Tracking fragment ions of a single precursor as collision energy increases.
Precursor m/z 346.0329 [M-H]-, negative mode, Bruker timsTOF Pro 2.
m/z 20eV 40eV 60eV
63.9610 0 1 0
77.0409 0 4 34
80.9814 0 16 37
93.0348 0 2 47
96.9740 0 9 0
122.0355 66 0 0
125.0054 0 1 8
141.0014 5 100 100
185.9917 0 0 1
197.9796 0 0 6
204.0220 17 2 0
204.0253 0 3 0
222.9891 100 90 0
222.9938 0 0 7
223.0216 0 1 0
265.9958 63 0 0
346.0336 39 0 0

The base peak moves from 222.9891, C10H7O2S2-, at the lowest energy to 141.0014, C6H5O2S-, at the highest.
What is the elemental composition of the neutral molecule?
C15H13N3O3S2
Which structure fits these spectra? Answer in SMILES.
O=C(NCc1ncc[nH]1)c1ccc(S(=O)(=O)c2ccccc2)s1
